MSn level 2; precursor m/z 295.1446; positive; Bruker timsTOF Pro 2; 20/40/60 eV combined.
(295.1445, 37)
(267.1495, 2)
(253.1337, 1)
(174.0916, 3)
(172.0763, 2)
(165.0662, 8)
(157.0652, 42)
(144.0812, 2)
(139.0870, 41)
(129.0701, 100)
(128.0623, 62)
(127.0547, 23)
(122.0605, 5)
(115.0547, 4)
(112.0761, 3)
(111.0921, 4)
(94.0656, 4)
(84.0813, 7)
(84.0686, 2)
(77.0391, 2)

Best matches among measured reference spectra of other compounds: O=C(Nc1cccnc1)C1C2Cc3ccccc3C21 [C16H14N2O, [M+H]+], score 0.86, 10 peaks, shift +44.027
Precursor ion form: [M+H]+
Neutral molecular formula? C18H18N2O2
What's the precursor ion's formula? C18H19N2O2+
Which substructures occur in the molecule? amide; benzene ring
Which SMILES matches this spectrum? O=C(Nc1noc2c1CCCC2)C1C2Cc3ccccc3C21
